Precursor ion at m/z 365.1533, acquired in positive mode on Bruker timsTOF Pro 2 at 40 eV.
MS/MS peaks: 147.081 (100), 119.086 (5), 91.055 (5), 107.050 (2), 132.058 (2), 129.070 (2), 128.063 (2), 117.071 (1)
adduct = [M+H]+
formula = C18H24N2O4S
smiles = NC(=O)C1C2CCCC2CN1S(=O)(=O)CCc1ccc2c(c1)CCO2
